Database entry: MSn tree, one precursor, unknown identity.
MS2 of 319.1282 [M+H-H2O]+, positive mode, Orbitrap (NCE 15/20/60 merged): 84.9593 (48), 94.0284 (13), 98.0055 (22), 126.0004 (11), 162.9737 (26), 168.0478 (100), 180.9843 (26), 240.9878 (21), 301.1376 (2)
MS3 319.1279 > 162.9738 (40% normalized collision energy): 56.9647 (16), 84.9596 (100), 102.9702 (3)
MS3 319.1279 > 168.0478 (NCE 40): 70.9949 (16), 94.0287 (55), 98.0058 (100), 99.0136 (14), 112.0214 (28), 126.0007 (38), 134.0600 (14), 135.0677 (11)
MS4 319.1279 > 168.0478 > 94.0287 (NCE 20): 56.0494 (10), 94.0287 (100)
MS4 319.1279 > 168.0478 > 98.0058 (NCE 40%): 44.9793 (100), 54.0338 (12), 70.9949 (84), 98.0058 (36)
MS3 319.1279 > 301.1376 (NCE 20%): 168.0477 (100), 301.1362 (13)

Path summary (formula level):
C17H20FN2OS+ -(C9H10FN)-> C8H10NOS+ -(C4H6O)-> C4H4NS+
Question: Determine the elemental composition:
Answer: C17H21FN2O2S
Question: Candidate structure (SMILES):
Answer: c1(C(C)(O)CNCc2cnc(C3CCCO3)s2)ccc(F)cc1
